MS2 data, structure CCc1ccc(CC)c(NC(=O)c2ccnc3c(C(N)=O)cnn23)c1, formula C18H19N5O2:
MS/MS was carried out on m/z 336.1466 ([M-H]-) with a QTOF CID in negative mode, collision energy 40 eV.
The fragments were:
# above 30% of base peak
161.0463
# 5-30%
91.0310; 118.0404
Collision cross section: 187.4
